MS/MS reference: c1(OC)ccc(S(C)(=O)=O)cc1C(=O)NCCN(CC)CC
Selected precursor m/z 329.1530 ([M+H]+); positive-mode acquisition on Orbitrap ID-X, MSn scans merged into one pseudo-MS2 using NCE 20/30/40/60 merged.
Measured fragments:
mz,intensity,formula
256.063,57,C11H14NO4S+
213.021,100,C9H9O4S+
212.037,35,C9H10NO3S+
177.078,41,C10H11NO2+
162.055,5,C9H8NO2+
134.036,46,C8H6O2+
133.052,26,C8H7NO+
105.057,12,C7H7N+
105.033,6,C7H5O+
104.049,15,C7H6N+
78.046,36,C6H6+
77.038,5,C6H5+
76.031,22,C6H4+
65.038,6,C5H5+
51.023,5,C4H3+
50.015,17,
